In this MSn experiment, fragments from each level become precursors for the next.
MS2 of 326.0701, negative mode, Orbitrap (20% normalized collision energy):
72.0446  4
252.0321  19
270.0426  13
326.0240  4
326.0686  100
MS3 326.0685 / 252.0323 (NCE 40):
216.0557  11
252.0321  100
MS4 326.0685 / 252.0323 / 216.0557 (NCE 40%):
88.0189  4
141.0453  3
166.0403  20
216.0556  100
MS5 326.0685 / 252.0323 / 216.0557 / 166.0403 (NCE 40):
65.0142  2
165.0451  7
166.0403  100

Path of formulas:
C17H13ClN3O2-, minus C3H6O2 gives C14H7ClN3-, minus ClH gives C14H6N3-, minus C4H2 gives C10H4N3-
ADDUCT: [M-H]-
FORMULA: C17H14ClN3O2
SMILES: CCC(=O)Nc1ccccc1-c1nc2cc(Cl)ccc2[nH]c1=O
